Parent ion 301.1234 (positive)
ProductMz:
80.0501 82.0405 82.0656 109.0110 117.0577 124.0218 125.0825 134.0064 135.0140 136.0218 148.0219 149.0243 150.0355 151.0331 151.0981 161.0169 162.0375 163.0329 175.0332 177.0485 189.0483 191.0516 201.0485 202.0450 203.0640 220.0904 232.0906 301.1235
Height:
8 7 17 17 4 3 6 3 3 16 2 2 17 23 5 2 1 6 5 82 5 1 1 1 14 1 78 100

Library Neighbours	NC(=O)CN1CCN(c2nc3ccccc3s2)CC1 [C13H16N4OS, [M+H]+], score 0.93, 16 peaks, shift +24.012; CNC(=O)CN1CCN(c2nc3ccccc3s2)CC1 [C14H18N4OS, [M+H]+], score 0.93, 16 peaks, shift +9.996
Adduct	[M+H]+
Formula	C14H16N6S
Precursor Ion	C14H17N6S+
Name	2-{4-[(1H-1,2,4-triazol-3-yl)methyl]piperazin-1-yl}-1,3-benzothiazole
Smiles	c1nc(CN2CCN(c3nc4ccccc4s3)CC2)n[nH]1
Instrument	Bruker timsTOF Pro 2
Collision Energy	20/40/60 eV combined
Ccs	171.9
